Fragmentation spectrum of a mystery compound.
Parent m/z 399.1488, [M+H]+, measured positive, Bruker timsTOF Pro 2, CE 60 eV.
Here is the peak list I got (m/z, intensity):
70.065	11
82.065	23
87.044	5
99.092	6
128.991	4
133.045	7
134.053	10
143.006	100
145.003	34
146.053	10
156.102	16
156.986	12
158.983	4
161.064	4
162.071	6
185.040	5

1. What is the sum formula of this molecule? C19H24ClFN2O4
2. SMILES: COC(=O)CCN1CCCC(NC2CCOC2c2ccc(Cl)c(F)c2)C1=O
3. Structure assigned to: rac-methyl 3-(3-{[(2R,3S)-2-(4-chloro-3-fluorophenyl)oxolan-3-yl]amino}-2-oxopiperidin-1-yl)propanoate
